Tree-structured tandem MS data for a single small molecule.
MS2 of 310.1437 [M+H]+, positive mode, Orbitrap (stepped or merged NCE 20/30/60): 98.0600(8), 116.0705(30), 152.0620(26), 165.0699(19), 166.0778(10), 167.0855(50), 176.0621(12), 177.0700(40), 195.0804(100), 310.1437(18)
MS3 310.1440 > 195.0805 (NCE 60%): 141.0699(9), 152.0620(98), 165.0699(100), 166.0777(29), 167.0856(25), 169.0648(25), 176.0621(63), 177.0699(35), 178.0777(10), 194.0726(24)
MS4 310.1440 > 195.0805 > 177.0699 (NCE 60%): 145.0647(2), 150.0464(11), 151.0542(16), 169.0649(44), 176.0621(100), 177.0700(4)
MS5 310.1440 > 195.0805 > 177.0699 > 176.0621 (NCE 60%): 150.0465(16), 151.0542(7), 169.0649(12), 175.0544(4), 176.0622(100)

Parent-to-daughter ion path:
C19H20NO3+ -(C5H9NO2)-> C14H11O+ -(H2O)-> C14H9+ -(H)-> C14H8+
{"formula": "C19H19NO3", "smiles": "O=C(O)C1CCN(C(=O)C2CC2c2ccc3ccccc3c2)C1"}
